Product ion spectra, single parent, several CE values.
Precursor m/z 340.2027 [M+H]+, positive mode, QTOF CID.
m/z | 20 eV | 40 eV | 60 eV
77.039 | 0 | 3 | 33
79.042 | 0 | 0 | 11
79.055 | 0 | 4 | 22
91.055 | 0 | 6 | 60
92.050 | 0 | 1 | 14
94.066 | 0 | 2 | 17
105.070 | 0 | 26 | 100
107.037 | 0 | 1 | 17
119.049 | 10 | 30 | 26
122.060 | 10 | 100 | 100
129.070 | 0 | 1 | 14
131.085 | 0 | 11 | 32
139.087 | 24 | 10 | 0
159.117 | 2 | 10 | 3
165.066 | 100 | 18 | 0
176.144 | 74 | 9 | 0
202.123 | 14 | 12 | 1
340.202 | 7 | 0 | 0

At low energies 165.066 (C8H9N2O2+) dominates the spectrum; 122.060 (C7H8NO+) does so at high energies.
Which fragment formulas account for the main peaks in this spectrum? 202.123 C13H16NO+; 176.144 C12H18N+; 165.066 C8H9N2O2+; 139.087 C7H11N2O+; 131.085 C10H11+; 129.070 C10H9+; 122.060 C7H8NO+; 107.037 C6H5NO+
Determine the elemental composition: C20H25N3O2
SMILES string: COc1cccc(CNC(=O)N2CCCCC2c2ccc(C)cc2)n1
Assigned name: N-[(6-methoxypyridin-2-yl)methyl]-2-(4-methylphenyl)piperidine-1-carboxamide
